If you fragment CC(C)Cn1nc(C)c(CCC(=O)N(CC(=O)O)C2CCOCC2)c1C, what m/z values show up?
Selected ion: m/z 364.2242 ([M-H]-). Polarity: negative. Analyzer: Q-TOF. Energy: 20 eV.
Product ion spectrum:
dominant, above 30% of base peak: m/z 158.082 [C7H12NO3-]	364.224 [C19H30N3O4-]
intermediate, 5-30%: m/z 205.135 [C12H17N2O-]	320.234 [C18H30N3O2-]
minor, below 5%: m/z 156.104 [C8H14NO2-]	236.177 [C13H22N3O-]	302.224 [C18H28N3O-]
